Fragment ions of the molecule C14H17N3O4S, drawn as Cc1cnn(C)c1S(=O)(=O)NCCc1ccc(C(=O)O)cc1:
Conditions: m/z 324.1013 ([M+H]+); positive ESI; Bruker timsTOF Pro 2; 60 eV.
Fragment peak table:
[68.0504] 3 | [77.0393] 81 = C6H5+
[79.0554] 24 = C6H7+ | [81.0456] 7 = C4H5N2+
[83.0613] 5 = C4H7N2+ | [91.0545] 87 = C7H7+
[95.0607] 28 = C5H7N2+ | [97.0767] 26 = C5H9N2+
[102.0462] 8 = C8H6+ | [103.0551] 100 = C8H7+
[105.0705] 29 = C8H9+ | [111.0561] 35
[119.0496] 9 = C8H7O+ | [120.0642] 4
[131.0492] 29 = C9H7O+ | [159.0230] 30
CCS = 161.4
